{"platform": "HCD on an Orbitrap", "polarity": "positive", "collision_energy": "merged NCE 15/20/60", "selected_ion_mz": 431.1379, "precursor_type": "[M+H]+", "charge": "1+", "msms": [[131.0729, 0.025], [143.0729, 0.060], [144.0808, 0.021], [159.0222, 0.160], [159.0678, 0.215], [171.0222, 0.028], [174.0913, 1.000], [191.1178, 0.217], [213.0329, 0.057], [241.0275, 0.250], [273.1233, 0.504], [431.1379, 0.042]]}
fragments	241.0275 C9H9N2O4S+; 191.1178 C11H15N2O+; 174.0913 C11H12NO+; 159.0678 C10H9NO+; 143.0729 C10H9N+
formula	C20H22N4O5S
groups	carboxylic acid, amide, methoxy, benzene ring, indole, thiazole
smiles	COc1ccc2[nH]cc(CCNC(=O)c3sc(NC(=O)CCC(=O)O)nc3C)c2c1
name	EiM08-26631
